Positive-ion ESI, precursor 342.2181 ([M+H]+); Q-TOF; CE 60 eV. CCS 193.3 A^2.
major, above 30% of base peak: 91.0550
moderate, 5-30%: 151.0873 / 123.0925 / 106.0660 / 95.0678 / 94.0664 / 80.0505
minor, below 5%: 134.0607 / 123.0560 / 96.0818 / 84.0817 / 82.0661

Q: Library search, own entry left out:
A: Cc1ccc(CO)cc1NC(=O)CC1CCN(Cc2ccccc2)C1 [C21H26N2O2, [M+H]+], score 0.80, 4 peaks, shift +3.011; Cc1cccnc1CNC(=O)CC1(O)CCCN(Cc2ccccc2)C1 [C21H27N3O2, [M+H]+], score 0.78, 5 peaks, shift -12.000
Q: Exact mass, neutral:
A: 341.2103
Q: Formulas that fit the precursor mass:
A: C20H27N3O2 (+1.5 ppm), C17H28FN3O3 (-1.9 ppm), C10H25F2N9O2 (+2.6 ppm); 29 CHNOPSFCl formulas within 10 ppm
Q: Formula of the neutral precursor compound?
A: C20H27N3O2
Q: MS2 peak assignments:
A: 151.0873 C8H11N2O+; 123.0925 C7H11N2+; 106.0660 C7H8N+; 94.0664 C6H8N+; 91.0550 C7H7+; 84.0817 C5H10N+; 82.0661 C5H8N+; 80.0505 C5H6N+
Q: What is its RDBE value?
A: 9
Q: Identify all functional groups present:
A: amide, secondary amine, benzene ring, piperidine
Q: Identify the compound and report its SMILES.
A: CC(C)CN(Cc1ccccc1)C(=O)c1cc(C2CCNCC2)no1
